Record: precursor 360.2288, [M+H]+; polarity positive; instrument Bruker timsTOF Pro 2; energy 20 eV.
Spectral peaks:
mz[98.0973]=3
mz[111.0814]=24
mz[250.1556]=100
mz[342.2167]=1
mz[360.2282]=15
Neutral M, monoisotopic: 359.2209
Peak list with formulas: 250.1556 C13H20N3O2+; 111.0814 C7H11O+; 98.0973 C6H12N+
Which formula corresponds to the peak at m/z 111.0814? C7H11O+
Molecular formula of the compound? C20H29N3O3
SMILES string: CCC1(C)CC1C(=O)N1CC(NC(=O)c2cncc(OC)c2)CCC1C
What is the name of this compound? N-[1-(2-ethyl-2-methylcyclopropanecarbonyl)-6-methylpiperidin-3-yl]-5-methoxypyridine-3-carboxamide
